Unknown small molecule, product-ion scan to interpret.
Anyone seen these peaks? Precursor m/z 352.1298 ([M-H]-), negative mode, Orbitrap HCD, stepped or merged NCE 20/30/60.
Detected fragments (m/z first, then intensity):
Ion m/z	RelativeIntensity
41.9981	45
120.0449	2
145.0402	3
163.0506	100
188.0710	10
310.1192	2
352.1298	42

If [M-H]- is correct, the neutral compound is 352.1298 + 1.0073 = 353.1371 Da.
Searched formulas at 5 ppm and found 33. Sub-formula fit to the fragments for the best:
C14H20ClN7O2 +1.1 ppm, 100%
C19H19N3O4 -1.4 ppm, 100%
C13H20N7O3P +1.6 ppm, 100%
C12H19N9O2S -3.3 ppm, 100%
C16H20FN3O5 -4.6 ppm, 100%
Candidate C19H19N3O4 preferred (-1.4 ppm, RDBE 12); candidates such as C14H20ClN7O2 achieve the same coverage only with more heteroatom kinds.
Diagnostic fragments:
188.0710 C11H10NO2-, loss of C8H8N2O2
163.0506 C8H7N2O2-, loss of C11H11NO2
41.9981 CNO-, loss of C18H18N2O3; cyanate
Each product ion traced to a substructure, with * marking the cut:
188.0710 *C1CC(=O)N(c2cccc(OC)c2)C1
163.0506 *NC(=O)c1cccc(C(N)=O)c1
We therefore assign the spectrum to COc1cccc(N2CC(NC(=O)c3cccc(C(N)=O)c3)CC2=O)c1, a compound of formula C19H19N3O4.
